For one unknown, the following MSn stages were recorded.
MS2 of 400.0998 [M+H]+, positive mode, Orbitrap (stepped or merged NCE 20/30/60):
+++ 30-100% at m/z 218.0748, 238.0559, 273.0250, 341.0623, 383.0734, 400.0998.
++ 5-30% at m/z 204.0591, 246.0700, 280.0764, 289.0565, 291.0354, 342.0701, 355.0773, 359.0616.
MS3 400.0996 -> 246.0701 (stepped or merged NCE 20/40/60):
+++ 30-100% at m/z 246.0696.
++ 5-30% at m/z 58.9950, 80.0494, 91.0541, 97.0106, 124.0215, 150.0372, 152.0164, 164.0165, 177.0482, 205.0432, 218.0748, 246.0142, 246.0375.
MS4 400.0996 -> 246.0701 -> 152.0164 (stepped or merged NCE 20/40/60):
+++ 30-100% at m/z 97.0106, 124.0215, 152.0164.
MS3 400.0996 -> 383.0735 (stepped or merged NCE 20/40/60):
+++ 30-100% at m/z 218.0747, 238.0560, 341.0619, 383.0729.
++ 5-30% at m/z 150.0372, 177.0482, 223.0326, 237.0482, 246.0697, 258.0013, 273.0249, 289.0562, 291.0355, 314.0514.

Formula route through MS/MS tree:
C19H19ClN5OS+ -(C7H7ClN2)-> C12H12N3OS+
C19H19ClN5OS+ -(H3N)-> C19H16ClN4OS+
{"formula": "C19H18ClN5OS", "class": "Organoheterocyclic compounds / Thienodiazepines", "smiles": "Cc1sc2c(c1C)C(c1ccc(Cl)cc1)=NC(CC(N)=O)c1nnc(C)n1-2"}
